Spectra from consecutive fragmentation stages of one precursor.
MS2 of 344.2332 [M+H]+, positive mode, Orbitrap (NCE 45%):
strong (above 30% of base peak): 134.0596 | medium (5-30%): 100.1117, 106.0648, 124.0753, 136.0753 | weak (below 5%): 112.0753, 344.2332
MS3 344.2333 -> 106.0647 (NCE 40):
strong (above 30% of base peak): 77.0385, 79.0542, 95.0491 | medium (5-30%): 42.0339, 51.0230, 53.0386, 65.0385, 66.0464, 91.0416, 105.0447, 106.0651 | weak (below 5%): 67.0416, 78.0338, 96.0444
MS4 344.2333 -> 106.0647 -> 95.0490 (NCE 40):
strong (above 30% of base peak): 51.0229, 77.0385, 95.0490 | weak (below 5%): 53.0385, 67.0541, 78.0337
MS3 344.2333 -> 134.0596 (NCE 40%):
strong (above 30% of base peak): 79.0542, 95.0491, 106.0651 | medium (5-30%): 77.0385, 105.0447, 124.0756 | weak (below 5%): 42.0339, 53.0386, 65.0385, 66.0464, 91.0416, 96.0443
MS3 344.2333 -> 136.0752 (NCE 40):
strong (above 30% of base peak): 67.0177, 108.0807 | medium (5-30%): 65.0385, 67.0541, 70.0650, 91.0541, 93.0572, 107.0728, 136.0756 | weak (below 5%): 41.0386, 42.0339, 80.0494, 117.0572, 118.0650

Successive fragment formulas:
C20H30N3O2+ -(C13H22N2O2)-> C7H8N+
C20H30N3O2+ -(C12H22N2O)-> C8H8NO+
C20H30N3O2+ -(C12H20N2O)-> C8H10NO+
{"formula": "C20H29N3O2", "smiles": "Cc1ccc(C(=O)N2CCC(C(=O)N3CCC(C)CC3)CC2)c(C)n1"}
